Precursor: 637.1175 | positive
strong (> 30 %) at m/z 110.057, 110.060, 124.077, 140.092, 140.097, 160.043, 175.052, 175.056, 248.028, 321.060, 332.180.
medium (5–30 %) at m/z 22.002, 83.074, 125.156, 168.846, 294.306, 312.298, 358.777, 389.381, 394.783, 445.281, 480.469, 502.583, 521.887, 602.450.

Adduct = [2M+H]+
Neutral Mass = 318.0553
Formula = C11H15ClN4O3S
Rdbe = 6
Smiles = Cn1ncc(Cl)c1S(=O)(=O)N1CCCC2C(=O)NCC21
Instrument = Bruker timsTOF Pro 2
Collision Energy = 60 eV
Ccs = 238.8
